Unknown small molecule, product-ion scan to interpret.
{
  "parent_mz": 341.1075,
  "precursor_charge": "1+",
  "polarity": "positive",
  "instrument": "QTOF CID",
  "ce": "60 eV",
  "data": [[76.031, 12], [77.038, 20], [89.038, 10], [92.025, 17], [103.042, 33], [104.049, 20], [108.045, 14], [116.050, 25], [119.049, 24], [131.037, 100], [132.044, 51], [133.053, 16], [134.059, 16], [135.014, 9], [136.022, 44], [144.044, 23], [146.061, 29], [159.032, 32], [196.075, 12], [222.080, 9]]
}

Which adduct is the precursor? [M+H]+
Precursor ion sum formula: C17H17N4O2S+
Major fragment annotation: 136.022 C7H6NS+; 104.049 C7H6N+; 103.042 C7H5N+; 77.038 C6H5+; 76.031 C6H4+
Q: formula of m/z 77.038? C6H5+
Write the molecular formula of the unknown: C17H16N4O2S
Rings/DBs: 12
Can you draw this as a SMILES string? c1(C(=O)Nc2ccccc2SC)cn(-c2ccc(OC)cc2)nn1
Best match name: 1-(4-methoxyphenyl)-N-[2-(methylsulfanyl)phenyl]-1H-1,2,3-triazole-4-carboxamide
